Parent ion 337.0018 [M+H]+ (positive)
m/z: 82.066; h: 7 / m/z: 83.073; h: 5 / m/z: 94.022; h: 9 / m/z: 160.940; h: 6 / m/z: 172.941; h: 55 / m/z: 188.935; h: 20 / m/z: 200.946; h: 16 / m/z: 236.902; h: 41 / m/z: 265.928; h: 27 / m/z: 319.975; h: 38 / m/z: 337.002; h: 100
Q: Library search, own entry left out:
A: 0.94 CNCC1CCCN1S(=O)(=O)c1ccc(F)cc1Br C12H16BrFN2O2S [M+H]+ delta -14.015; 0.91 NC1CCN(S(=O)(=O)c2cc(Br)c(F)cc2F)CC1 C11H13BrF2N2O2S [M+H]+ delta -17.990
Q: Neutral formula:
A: C11H14BrFN2O2S
Q: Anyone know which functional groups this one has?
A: primary amine; sulfonamide; benzene ring; pyrrolidine; aryl fluoride; aryl bromide
Q: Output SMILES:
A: O=S(=O)(c1ccc(F)cc1Br)N1CCC(CN)C1
Q: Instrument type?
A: Bruker timsTOF Pro 2
Q: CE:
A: stepped 20/40/60 eV
Q: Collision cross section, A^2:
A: 163.0
